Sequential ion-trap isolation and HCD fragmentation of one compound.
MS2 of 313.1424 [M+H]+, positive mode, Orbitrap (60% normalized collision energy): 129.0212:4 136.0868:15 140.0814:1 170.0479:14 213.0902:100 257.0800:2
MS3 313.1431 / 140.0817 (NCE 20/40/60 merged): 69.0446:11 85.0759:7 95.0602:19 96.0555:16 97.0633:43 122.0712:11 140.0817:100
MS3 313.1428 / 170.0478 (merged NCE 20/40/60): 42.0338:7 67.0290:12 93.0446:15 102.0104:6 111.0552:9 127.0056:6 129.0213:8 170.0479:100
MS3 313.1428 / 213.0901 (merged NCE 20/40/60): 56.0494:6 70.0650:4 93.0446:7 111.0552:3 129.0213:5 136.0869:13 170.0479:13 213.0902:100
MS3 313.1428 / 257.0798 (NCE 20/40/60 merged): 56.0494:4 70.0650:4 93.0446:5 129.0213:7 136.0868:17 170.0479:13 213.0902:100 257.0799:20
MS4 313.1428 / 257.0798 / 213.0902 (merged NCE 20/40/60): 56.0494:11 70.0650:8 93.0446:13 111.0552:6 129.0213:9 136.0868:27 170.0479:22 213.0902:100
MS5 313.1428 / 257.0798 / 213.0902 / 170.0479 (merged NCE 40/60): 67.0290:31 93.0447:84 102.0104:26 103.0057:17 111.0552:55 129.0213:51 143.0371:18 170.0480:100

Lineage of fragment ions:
C14H22ClN4O2+, minus C7H13NO2 gives C7H9ClN3+
C14H22ClN4O2+, minus C5H8O2 gives C9H14ClN4+
C14H22ClN4O2+, minus C4H8 gives C10H14ClN4O2+, minus CO2 gives C9H14ClN4+, minus C2H5N gives C7H9ClN3+
Deduce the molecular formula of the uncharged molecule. C14H21ClN4O2. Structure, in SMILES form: C1CN(C(=O)OC(C)(C)C)CCN1c1cc(Cl)nc(C)n1.
